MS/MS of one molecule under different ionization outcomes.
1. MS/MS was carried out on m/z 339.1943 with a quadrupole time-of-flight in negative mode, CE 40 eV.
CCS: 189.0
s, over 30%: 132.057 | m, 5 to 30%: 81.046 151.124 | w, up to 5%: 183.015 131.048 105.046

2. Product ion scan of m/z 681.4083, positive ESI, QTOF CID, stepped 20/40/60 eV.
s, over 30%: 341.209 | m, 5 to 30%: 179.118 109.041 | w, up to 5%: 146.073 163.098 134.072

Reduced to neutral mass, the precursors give 340.2016 from 339.1943 as [M-H]-; 340.2005 from 681.4083 as [2M+H]+.
1. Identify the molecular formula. C18H24N6O
2. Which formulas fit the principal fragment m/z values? from the [M-H]- precursor, 151.124 C9H15N2-; 132.057 C7H6N3-; 81.046 C4H5N2-
3. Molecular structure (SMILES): CCC(CC)n1ncc(C(=O)NCc2nnc3ccc(C)cn23)c1C
